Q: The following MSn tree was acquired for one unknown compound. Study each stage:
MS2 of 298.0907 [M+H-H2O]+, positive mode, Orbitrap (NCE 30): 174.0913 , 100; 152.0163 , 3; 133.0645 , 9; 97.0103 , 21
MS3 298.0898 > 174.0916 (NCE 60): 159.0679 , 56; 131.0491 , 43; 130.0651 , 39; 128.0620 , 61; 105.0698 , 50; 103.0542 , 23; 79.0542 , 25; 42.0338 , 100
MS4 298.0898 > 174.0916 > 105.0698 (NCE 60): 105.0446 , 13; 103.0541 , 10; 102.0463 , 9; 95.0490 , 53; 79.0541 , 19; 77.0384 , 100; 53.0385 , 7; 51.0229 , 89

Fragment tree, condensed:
C17H16NO2S+ -(C6H4OS)-> C11H12NO+ -(C3H3NO)-> C8H9+
Which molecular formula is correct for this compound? C17H17NO3S. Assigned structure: CC(O)(CNC(=O)Cc1ccsc1)c1cc2ccccc2o1.
